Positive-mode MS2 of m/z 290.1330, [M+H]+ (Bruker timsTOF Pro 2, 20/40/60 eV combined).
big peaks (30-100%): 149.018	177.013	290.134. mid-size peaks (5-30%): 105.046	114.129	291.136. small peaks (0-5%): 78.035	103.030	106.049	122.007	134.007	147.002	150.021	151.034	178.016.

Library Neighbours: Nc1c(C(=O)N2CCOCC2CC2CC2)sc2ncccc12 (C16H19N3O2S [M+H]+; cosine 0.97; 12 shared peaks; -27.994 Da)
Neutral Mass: 289.1249
Candidate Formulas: C15H19N3OS (+2.9 ppm), C20H16FN (-3.3 ppm), C13H21FNO3P (+4.9 ppm), C11H19N3O6 (-5.7 ppm), C12H23N3OS2 (-8.8 ppm); 27 CHNOPSFCl formulas within 10 ppm
Formula: C15H19N3OS
Rdbe: 8
Smiles: CCC1CCN(C(=O)c2sc3ncccc3c2N)CC1
